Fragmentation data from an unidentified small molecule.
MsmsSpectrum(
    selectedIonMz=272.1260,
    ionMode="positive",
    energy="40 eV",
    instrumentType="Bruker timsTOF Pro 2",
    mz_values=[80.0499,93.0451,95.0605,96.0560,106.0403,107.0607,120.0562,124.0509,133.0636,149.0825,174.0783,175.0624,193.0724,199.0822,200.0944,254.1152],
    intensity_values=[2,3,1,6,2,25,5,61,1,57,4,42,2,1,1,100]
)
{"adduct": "[M+H]+", "formula": "C12H13N7O", "name": "5,7-dimethyl-N-(1-methyl-1H-pyrazol-3-yl)-[1,2,4]triazolo[1,5-a]pyrimidine-2-carboxamide", "smiles": "Cc1cc(C)n2nc(C(=O)Nc3ccn(C)n3)nc2n1"}
